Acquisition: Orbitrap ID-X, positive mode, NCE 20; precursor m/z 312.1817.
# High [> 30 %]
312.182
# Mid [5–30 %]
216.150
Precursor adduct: [M+H]+
Monoisotopic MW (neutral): 311.1746
Assigned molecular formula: C17H21N5O
Calculated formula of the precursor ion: C17H22N5O+
Identify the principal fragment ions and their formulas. 216.150 C13H18N3+
Which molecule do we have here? 2-cyclopropyl-4-{4-[(pyrazin-2-yloxy)methyl]piperidin-1-yl}pyrimidine
Report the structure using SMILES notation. c1cnc(OCC2CCN(c3ccnc(C4CC4)n3)CC2)cn1
